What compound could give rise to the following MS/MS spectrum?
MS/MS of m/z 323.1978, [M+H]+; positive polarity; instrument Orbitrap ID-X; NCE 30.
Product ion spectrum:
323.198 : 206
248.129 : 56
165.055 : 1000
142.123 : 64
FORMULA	C17H26N2O4
SMILES	COCCN1CCC(NC(=O)c2ccc(OC)cc2OC)CC1
